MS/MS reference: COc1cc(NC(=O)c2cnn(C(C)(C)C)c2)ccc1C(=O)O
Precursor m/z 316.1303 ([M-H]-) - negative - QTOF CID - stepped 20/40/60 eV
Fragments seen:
• 67.031=7 (C3H3N2-)
• 107.038=43 (C6H5NO-)
• 122.062=25 (C7H8NO-)
• 123.093=22 (C7H11N2-)
• 134.025=4 (C7H4NO2-)
• 151.027=2 (C7H5NO3-)
• 166.051=12 (C8H8NO3-)
• 199.039=7
• 200.046=4 (C10H6N3O2-)
• 256.108=3 (C14H14N3O2-)
• 272.142=24 (C15H18N3O2-)
• 316.131=100 (C16H18N3O4-)
Collision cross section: 186.2
